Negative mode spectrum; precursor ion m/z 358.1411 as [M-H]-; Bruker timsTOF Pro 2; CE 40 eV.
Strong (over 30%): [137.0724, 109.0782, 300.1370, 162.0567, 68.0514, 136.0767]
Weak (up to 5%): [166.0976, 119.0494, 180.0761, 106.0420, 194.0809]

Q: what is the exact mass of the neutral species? 359.1481
Give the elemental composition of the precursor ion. C18H20N3O5-
The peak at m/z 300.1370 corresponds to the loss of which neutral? C2H2O2
Give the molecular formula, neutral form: C18H21N3O5
Total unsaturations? 10
Annotation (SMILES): Cc1nn(C)c(=O)c(C(=O)NCCc2ccc(OCC(=O)O)cc2)c1C
